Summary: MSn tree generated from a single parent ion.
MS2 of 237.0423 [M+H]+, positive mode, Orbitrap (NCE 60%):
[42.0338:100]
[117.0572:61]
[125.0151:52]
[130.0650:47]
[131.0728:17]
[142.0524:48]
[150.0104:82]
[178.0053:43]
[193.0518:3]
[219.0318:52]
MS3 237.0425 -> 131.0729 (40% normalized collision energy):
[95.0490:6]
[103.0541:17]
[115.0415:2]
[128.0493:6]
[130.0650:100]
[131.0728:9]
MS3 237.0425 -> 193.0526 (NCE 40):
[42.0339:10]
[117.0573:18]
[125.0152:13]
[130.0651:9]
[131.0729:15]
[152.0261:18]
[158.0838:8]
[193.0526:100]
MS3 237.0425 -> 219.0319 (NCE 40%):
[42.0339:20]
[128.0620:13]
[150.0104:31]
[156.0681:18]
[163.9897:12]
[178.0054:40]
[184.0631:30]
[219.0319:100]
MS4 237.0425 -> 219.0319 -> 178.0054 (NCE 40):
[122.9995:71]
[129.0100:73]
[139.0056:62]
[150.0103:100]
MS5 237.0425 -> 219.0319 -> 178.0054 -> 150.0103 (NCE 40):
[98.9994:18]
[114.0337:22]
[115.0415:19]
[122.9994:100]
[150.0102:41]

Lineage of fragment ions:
C11H10ClN2O2+ -(CO2)-> C10H10ClN2+
C11H10ClN2O2+ -(H2O)-> C11H8ClN2O+ -(C2H3N)-> C9H5ClNO+ -(CO)-> C8H5ClN+
Formula	C11H9ClN2O2
Smiles	Cn1cc(C(=O)O)c(-c2ccccc2Cl)n1
